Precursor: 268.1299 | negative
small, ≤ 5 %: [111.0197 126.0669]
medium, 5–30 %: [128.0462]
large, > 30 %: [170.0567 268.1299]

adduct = [M-H]-
candidate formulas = C10H21F2N3OS (-0.6 ppm), C12H19N3O4 (-1.4 ppm), C12H25ClFNS (-3.2 ppm), C13H20FN3S (+3.6 ppm); 5 CHNOPSFCl formulas within 5 ppm
formula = C12H19N3O4
fragments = 170.0567 C6H8N3O3-; 128.0462 C4H6N3O2-; 111.0197 C4H3N2O2-
groups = amide, alcohol
smiles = O=c1nc(CCNC(=O)CC2(O)CCCCC2)[nH]o1
instrument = Orbitrap ID-X
collision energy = NCE 20
